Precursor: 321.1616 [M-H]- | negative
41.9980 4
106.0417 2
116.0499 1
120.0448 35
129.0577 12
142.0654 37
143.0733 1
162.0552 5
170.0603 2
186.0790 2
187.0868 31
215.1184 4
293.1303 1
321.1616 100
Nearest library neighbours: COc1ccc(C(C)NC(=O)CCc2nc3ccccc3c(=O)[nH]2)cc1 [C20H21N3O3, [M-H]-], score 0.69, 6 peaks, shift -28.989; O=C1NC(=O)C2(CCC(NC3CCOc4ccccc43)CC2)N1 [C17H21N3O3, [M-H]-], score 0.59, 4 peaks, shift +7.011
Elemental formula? C20H22N2O2
Assign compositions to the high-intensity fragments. 187.0868 C11H11N2O-; 162.0552 C9H8NO2-; 142.0654 C10H8N-; 129.0577 C9H7N-; 120.0448 C7H6NO-
Chemical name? N-[(4-ETHOXYPHENYL)METHYL]-3-(1H-INDOL-4-YL)PROPANAMIDE
Structural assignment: CCOc1ccc(CNC(=O)CCc2cccc3[nH]ccc23)cc1
Instrument: Orbitrap ID-X
Which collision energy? NCE 20/45/60 merged
